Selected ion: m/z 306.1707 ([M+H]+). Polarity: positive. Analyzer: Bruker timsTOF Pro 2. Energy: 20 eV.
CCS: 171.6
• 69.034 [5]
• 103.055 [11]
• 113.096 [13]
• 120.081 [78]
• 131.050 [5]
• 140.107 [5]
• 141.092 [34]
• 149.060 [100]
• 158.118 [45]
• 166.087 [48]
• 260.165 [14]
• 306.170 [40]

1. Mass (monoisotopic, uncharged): 305.1627
2. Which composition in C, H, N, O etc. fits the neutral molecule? C17H23NO4
3. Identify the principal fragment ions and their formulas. 166.087 C9H12NO2+, 149.060 C9H9O2+, 120.081 C8H10N+
4. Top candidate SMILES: OC(=O)C(C)(NC(=O)C1CCOC1C(C)C)c1ccccc1
